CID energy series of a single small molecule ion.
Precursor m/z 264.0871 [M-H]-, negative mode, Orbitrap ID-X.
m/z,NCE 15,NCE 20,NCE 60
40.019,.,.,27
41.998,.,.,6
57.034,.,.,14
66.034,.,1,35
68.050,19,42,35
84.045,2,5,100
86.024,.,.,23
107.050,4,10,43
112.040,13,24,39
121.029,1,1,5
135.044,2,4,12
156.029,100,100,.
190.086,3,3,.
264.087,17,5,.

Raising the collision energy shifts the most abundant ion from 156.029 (C6H6NO4-) to 84.045 (C4H6NO-).
{"fragments": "156.029 C6H6NO4-; 135.044 C8H7O2-; 112.040 C5H6NO2-; 107.050 C7H7O-; 86.024 C3H4NO2-; 84.045 C4H6NO-; 68.050 C4H6N-; 66.034 C4H4N-", "formula": "C13H15NO5", "smiles": "O=C(O)C1COCCN1C(=O)OCc1ccccc1"}
